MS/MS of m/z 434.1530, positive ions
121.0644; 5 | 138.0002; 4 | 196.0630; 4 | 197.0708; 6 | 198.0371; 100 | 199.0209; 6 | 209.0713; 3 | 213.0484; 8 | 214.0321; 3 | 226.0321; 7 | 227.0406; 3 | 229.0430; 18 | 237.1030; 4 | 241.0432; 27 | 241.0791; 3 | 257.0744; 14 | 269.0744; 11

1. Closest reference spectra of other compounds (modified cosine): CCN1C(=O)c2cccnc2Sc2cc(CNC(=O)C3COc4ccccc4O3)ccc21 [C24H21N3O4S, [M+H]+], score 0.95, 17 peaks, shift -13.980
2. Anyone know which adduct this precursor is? [M+H]+
3. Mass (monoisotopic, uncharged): 433.1460
4. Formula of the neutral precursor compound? C24H23N3O3S
5. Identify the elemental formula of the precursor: C24H24N3O3S+
6. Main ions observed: 269.0744 C15H13N2OS+, 257.0744 C14H13N2OS+, 241.0432 C13H9N2OS+, 229.0430 C12H9N2OS+, 226.0321 C13H8NOS+, 213.0484 C12H9N2S+, 198.0371 C12H8NS+, 197.0708 C12H9N2O+
7. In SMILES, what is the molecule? CCN1C(=O)c2cccnc2Sc2cc(CNC(=O)COc3cccc(C)c3)ccc21
8. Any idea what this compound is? N-[(6-ETHYL-5-OXO-5,6-DIHYDROPYRIDO[2,3-B][1,5]BENZOTHIAZEPIN-9-YL)METHYL]-2-(3-METHYLPHENOXY)ACETAMIDE
9. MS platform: Orbitrap ID-X
10. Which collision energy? NCE 60%
